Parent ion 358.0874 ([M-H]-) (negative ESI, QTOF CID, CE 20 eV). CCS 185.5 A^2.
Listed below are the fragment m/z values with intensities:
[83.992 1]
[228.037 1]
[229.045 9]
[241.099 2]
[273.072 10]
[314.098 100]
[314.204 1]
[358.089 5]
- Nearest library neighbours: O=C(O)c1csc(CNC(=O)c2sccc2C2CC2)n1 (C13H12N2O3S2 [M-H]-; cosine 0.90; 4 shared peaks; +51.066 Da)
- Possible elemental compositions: C17H17N3O4S (+1.9 ppm), C13H21Cl2F2N3O2 (-8.9 ppm), C16H16F3NO5 (-9.4 ppm); 102 CHNOPSFCl formulas within 10 ppm
- What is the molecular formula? C17H17N3O4S
- What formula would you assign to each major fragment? 314.098 C16H16N3O2S-; 229.045 C12H9N2OS-
- Structure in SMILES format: O=C(NCc1nc(C(=O)O)cs1)c1cccc(CN2CCCC2=O)c1
